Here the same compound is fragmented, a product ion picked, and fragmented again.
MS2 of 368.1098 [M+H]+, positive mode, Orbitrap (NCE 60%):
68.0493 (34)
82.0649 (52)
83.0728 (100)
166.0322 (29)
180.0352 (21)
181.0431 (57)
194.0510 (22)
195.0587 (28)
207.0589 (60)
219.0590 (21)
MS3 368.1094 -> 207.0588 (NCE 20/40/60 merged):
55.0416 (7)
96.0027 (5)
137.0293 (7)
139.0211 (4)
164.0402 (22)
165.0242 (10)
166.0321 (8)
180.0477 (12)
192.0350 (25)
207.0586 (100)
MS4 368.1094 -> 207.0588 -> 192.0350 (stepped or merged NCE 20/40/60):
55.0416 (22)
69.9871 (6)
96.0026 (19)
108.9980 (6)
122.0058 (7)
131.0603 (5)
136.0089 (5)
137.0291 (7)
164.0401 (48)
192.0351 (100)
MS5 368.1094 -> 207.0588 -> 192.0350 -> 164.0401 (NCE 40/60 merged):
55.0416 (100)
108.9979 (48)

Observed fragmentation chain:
C16H22N3O3S2+ -(C6H11NO2S)-> C10H11N2OS+ -(CH3)-> C9H8N2OS+ -(CO)-> C8H8N2S+
1. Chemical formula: C16H21N3O3S2
2. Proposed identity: 2-[4-(cyclopropanesulfonyl)-1,4-diazepan-1-yl]-5-methoxy-1,3-benzothiazole
3. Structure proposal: COc1ccc2sc(N3CCCN(S(=O)(=O)C4CC4)CC3)nc2c1
